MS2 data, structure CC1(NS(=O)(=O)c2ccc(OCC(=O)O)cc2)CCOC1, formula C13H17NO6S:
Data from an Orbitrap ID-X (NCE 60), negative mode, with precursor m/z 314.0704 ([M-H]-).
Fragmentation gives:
63.9619[4][O2S-]  92.0263[5][C6H4O-]  93.0340[100][C6H5O-]  108.0212[26]
155.9881[7][C6H4O3S-]
